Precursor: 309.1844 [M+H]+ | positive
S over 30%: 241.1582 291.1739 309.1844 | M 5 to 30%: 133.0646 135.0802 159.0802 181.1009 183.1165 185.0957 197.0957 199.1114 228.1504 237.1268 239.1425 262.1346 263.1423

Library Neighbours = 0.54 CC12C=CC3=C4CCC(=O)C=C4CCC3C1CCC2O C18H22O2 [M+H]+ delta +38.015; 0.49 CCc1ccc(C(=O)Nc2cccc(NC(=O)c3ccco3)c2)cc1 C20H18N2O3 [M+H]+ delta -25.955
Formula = C21H24O2
Class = Steroids and steroid derivatives / Estrane steroids
Smiles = C#CC1(O)CCC2C3CCC4=CC(=O)CCC4=C3C=CC21CC
Name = Gestrinone
Instrument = Orbitrap ID-X
Collision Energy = NCE 30%
